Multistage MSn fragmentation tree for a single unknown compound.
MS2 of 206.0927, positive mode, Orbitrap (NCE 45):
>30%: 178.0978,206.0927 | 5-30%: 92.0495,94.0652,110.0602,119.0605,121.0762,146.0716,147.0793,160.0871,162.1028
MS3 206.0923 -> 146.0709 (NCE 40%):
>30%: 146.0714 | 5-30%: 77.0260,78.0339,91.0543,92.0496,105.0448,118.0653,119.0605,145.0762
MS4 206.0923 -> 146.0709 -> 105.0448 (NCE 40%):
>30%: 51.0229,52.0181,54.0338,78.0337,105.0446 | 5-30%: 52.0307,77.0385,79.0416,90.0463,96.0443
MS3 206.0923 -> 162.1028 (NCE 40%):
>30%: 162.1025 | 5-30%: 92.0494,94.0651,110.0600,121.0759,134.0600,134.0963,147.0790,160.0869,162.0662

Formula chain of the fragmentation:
C10H12N3O2+ -(C2H4O2)-> C8H8N3+ -(C2H3N)-> C6H5N2+
C10H12N3O2+ -(CO2)-> C9H12N3+
1. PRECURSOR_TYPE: [M+H]+
2. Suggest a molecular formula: C10H11N3O2
3. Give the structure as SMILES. Cc1cc(C(=O)O)c2c(C)nn(C)c2n1
4. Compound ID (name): 1,3,6-trimethyl-1H-pyrazolo[3,4-b]pyridine-4-carboxylic acid
